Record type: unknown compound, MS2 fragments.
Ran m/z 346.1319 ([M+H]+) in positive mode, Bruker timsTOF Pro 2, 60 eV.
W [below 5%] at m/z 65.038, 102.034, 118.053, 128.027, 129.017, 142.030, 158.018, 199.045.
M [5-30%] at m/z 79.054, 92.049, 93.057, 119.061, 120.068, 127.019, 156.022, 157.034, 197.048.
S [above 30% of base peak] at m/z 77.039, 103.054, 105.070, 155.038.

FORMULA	C18H20ClN3O2
SMILES	CC(=O)Nc1ccc(NCC(=O)NC(C)c2ccccc2)c(Cl)c1
NAME	2-[(2-chloro-4-acetamidophenyl)amino]-N-(1-phenylethyl)acetamide
